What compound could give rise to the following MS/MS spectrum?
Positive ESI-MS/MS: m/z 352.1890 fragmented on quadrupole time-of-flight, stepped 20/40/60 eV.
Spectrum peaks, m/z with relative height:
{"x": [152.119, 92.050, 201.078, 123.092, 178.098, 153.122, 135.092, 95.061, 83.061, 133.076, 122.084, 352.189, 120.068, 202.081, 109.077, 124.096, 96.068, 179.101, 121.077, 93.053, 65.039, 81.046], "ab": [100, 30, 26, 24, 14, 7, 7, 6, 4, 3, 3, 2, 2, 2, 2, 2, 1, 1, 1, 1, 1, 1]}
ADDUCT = [M+H]+
NEUTRAL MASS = 351.1808
FRAGMENTS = 201.078 C10H9N4O+; 152.119 C8H14N3+; 92.050 C6H6N+
FORMULA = C18H21N7O
RDBE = 12
GROUPS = urea, pyridine, pyrrolidine, imidazole, pyrazole
SMILES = Cn1ccnc1C1CCN(C(=O)Nc2ccn(Cc3ccncc3)n2)C1
